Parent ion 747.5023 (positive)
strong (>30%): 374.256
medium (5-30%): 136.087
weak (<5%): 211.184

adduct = [2M+H]+
formula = C20H31N5O2
precursor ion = C40H63N10O4+
fragments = 374.256 C20H32N5O2+, 136.087 C7H10N3+
rdbe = 8
smiles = Cn1ncc2c1CCNC2C(=O)N1CCC(NC(=O)CC2CCCC2)CC1
instrument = Bruker timsTOF Pro 2
collision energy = 40 eV
ccs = 265.2
